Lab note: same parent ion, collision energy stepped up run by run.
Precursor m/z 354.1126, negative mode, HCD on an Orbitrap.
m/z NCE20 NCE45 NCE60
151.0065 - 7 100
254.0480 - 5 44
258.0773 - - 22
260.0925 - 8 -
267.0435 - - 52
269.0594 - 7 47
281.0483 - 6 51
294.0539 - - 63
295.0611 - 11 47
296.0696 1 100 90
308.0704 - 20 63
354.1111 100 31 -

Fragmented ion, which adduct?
[M-H]-
For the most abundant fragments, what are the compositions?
308.0704 C16H11ClN5-, 296.0696 C15H11ClN5-, 294.0539 C15H9ClN5-, 258.0773 C15H8N5-
Formula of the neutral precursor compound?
C18H18ClN5O
Which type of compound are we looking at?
Benzenoids > Benzene and substituted derivatives > Aniline and substituted anilines
Write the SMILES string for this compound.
n1ccc(-c2ccnc(NCCCO)c2)nc1Nc1cccc(Cl)c1
